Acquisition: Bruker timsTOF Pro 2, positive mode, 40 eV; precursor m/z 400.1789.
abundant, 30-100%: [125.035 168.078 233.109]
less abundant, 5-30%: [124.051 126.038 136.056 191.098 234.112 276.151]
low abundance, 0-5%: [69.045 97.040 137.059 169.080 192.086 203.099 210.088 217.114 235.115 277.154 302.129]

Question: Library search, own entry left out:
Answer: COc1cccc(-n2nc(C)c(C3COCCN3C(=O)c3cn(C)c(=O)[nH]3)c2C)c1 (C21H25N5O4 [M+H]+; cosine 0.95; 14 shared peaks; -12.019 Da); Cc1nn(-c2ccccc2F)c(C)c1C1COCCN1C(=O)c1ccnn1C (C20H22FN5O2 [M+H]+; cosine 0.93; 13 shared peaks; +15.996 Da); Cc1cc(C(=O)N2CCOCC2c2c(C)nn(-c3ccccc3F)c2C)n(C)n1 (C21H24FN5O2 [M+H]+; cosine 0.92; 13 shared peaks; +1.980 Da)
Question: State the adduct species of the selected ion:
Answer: [M+H]+
Question: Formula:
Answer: C20H22FN5O3
Question: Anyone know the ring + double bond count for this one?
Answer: 12
Question: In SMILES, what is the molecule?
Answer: Cc1nn(-c2ccccc2F)c(C)c1C1COCCN1C(=O)c1cn(C)c(=O)[nH]1
